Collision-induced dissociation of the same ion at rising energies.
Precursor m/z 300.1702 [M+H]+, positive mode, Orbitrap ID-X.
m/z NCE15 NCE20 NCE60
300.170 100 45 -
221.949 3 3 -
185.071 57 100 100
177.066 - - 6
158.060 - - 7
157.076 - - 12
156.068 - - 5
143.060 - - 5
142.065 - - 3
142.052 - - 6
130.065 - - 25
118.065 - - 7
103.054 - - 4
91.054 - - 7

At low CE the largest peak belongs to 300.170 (C17H22N3O2+); by high CE, 185.071 (C11H9N2O+) is largest.
{"fragments": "185.071 C11H9N2O+, 157.076 C10H9N2+", "formula": "C17H21N3O2", "smiles": "Cc1ccccc1-n1cc(C(=O)NCC2CCCOC2)cn1", "name": "1-(2-methylphenyl)-N-[(oxan-3-yl)methyl]-1H-pyrazole-4-carboxamide"}
